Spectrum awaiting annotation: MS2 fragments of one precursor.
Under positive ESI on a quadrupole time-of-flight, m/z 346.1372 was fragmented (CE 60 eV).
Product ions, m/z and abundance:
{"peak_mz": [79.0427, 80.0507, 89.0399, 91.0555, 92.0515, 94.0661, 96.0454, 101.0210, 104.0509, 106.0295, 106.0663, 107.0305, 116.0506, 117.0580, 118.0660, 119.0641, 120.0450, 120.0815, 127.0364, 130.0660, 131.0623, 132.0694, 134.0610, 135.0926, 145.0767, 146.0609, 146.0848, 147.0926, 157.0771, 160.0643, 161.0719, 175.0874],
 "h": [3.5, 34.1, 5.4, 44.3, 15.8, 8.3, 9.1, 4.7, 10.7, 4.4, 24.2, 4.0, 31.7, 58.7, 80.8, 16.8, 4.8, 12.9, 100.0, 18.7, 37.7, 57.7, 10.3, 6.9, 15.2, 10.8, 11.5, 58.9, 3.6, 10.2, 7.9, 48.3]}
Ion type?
[M+H]+
Calculate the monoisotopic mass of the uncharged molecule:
345.1289
Precursor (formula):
C18H18F2N3O2+
Which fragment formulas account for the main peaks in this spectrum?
127.0364 C7H5F2+
Propose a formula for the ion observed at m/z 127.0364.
C7H5F2+
Q: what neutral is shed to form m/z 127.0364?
C11H13N3O2
Which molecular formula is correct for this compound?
C18H17F2N3O2
What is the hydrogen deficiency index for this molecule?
11
Substructure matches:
amide; lactam; benzene ring; pyridine; aryl fluoride
So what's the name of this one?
2-(2,5-difluorophenyl)-N-[(2S,3R)-1-methyl-5-oxo-2-(pyridin-3-yl)pyrrolidin-3-yl]acetamide
2D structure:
O=C1CC(NC(=O)Cc2cc(F)ccc2F)C(c2cccnc2)N1C
